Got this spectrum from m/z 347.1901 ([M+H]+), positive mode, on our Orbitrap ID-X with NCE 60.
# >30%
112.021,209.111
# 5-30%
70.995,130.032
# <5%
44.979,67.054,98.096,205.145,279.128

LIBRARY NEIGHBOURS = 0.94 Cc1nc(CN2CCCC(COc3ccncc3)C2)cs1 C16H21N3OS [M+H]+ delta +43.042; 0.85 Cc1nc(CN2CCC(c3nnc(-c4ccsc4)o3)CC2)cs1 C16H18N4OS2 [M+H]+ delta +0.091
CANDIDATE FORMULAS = C18H26N4OS (+0.3 ppm), C17H30O5S (+4.1 ppm), C20H27ClN2O (+4.7 ppm); 22 CHNOPSFCl formulas within 5 ppm
FORMULA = C18H26N4OS
FRAGMENTS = 209.111 C11H17N2S+; 112.021 C5H6NS+
SMILES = Cc1nc(C)c(C)c(OCC2CCN(Cc3csc(C)n3)CC2)n1
